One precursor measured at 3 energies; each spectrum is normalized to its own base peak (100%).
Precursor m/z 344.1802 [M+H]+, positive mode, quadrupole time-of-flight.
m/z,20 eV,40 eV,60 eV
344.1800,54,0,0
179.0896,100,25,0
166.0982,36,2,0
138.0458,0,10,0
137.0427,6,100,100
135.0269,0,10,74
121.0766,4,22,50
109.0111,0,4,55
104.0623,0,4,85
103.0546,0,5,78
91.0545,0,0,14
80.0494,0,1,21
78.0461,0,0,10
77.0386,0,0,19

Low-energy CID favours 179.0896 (C11H15S+), whereas high-energy CID favours 137.0427 (C8H9S+).
For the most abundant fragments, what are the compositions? 179.0896 C11H15S+, 166.0982 C8H12N3O+, 137.0427 C8H9S+, 135.0269 C8H7S+, 121.0766 C7H9N2+, 109.0111 C6H5S+, 104.0623 C8H8+, 103.0546 C8H7+
What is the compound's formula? C19H25N3OS
SMILES: CC(C)Sc1ccc(C(C)NC(=O)N(C)Cc2ccncc2)cc1
Chemical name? 1-methyl-3-{1-[4-(propan-2-ylsulfanyl)phenyl]ethyl}-1-[(pyridin-4-yl)methyl]urea
